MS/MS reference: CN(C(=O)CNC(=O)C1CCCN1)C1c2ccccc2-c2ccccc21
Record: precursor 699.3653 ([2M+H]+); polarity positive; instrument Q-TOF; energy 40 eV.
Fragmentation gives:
high: 165.070 [C13H9+] 350.188 [C21H24N3O2+]. mid: 184.111 234.126 253.135 [C16H17N2O+].
Collision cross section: 258.4
